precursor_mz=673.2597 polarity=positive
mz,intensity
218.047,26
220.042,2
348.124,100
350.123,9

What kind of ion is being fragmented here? [2M+Na]+
So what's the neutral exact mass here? 325.1348
Elemental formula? C16H23NO4S
Peak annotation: 348.124 C16H23NNaO4S+; 218.047 C6H13NNaO4S+
Candidate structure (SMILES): COC(=O)C(C)(C)CS(=O)(=O)NC1CCCc2ccccc21
Proper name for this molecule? methyl 2,2-dimethyl-3-[(1,2,3,4-tetrahydronaphthalen-1-yl)sulfamoyl]propanoate
Instrument: Bruker timsTOF Pro 2
Energy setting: 40 eV
CCS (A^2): 249.2
